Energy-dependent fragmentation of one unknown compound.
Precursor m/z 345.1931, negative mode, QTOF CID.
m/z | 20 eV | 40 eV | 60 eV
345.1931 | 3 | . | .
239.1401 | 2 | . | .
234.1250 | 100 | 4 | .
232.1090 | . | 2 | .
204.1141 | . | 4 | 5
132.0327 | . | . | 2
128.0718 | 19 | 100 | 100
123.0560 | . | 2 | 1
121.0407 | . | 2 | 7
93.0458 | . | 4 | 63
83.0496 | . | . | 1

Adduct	[M-H]-
Fragments	234.1250 C12H16N3O2-, 93.0458 C5H5N2-
Formula	C18H26N4O3
Smiles	O=C(Nc1cnccc1CO)C1CCCN(C(=O)NC2CCCC2)C1
